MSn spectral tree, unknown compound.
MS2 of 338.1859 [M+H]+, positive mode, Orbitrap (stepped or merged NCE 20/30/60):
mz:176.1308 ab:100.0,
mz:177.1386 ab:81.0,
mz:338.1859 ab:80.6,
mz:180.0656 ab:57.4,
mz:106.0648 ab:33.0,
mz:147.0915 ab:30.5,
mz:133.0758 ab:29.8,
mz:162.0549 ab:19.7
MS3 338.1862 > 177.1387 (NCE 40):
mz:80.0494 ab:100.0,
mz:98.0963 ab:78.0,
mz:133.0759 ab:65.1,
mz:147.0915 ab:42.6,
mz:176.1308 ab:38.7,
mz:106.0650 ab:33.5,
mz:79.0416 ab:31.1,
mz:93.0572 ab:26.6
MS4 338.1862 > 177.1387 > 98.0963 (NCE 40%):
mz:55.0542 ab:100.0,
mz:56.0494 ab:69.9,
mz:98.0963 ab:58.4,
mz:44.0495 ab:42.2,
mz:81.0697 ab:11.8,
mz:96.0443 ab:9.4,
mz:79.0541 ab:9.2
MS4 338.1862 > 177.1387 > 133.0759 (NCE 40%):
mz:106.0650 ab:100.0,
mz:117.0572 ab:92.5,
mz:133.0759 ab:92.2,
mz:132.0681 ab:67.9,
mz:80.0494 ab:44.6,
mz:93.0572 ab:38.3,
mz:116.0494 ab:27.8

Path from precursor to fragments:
C20H24N3O2+ -(C9H7NO2)-> C11H17N2+ -(C5H5N)-> C6H12N+
C20H24N3O2+ -(C9H7NO2)-> C11H17N2+ -(C3H8)-> C8H9N2+
Which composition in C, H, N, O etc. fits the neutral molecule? C20H23N3O2. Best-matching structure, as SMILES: C1CCCN(C(=O)c2ccc(C3CC3)[nH]c2=O)C(c2ccncc2)C1.
